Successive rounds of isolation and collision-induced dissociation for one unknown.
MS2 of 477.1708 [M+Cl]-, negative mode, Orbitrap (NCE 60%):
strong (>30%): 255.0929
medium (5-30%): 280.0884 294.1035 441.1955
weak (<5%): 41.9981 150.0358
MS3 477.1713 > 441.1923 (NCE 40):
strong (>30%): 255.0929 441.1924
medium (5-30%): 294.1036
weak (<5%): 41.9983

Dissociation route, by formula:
C23H27ClFN4O4- -(ClH)-> C23H26FN4O4-
1. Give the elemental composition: C23H27FN4O4
2. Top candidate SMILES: Cc1[nH]c(C=C2C(=O)Nc3ccc(F)cc32)c(C)c1C(=O)NCC(O)CN1CCOCC1
